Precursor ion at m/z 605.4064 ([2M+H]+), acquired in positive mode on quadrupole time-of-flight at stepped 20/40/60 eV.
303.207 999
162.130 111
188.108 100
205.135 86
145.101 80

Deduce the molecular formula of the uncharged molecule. C18H26N2O2. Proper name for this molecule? 3-benzyl-N-[(1r,4r)-4-hydroxycyclohexyl]pyrrolidine-1-carboxamide. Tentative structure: O=C(NC1CCC(O)CC1)N1CCC(Cc2ccccc2)C1.
